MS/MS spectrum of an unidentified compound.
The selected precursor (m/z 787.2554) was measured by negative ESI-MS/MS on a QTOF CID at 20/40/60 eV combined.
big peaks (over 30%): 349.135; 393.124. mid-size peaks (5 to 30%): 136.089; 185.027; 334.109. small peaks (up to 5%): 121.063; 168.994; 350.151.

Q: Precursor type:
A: [2M-H]-
Q: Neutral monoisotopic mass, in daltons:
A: 394.1311
Q: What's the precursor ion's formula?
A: C34H43N8O10S2-
Q: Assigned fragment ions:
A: 393.124 C17H21N4O5S-, 136.089 C7H10N3-
Q: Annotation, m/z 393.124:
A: C17H21N4O5S-
Q: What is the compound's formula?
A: C17H22N4O5S
Q: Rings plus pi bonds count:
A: 9
Q: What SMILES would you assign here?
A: COc1ccc(S(=O)(=O)N2CCCC(c3nncn3C)C2)cc1CC(=O)O
